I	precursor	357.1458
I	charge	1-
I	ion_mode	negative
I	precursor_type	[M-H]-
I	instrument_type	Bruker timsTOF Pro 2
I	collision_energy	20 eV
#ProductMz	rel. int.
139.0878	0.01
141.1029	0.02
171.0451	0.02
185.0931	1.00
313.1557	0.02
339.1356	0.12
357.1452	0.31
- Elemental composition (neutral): C19H22N2O5
- Translate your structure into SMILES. CNC(=O)C1CCC(C(=O)O)N(C(=O)Cc2coc3ccc(C)cc23)C1
- Name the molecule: (2S,5S)-1-[2-(5-methyl-1-benzofuran-3-yl)acetyl]-5-(methylcarbamoyl)piperidine-2-carboxylic acid
